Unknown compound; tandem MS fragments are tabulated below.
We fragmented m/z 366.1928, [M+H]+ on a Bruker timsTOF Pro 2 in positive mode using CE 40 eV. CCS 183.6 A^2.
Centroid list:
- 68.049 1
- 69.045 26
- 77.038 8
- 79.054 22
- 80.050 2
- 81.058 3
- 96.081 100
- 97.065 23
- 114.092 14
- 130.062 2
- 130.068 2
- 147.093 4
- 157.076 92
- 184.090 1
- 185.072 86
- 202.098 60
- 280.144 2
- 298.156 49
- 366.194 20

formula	C20H23N5O2
groups	amide; alcohol; benzene ring; imidazole
smiles	O=C(Cc1ccc(-n2ccnc2)cc1)NC1CC(Cn2ccnc2)CC1O
